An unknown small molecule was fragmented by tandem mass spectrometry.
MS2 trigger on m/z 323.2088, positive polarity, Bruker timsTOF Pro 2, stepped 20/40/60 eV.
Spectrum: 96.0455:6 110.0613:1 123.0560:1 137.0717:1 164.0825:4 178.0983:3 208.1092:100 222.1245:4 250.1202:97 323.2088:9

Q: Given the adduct [M+H]+, what is the neutral mass? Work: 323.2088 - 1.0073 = 322.2015 Da.
Candidates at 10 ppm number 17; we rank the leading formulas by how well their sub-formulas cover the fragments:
C13H27FN4O4 -0.3 ppm, 100%
C16H26N4O3 +3.2 ppm, 100%
C9H26N10OS +1.1 ppm, 96%
C14H31N2O4P -1.9 ppm, 96%
C15H31ClN2O3 -2.5 ppm, 96%
Result: C16H26N4O3 (+3.2 ppm, RDBE 6). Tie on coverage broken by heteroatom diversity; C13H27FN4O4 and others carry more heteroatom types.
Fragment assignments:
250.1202 C12H16N3O3+, loss of C4H11N
222.1245 C11H16N3O2+, loss of C5H11NO
208.1092 C10H14N3O2+, loss of C6H13NO
164.0825 C8H10N3O+, loss of C8H17NO2
96.0455 C5H6NO+, loss of C11H21N3O2
Substructure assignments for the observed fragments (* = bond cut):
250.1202 *C(=O)CCc1c(C)nc(N2CCOCC2)[nH]c1=O
222.1245 *CCc1c(C)nc(N2CCOCC2)[nH]c1=O
208.1092 *Cc1c(C)nc(N2CCOCC2)[nH]c1=O
Everything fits Cc1nc(N2CCOCC2)[nH]c(=O)c1CCC(=O)NCC(C)C, a C16H26N4O3 molecule.
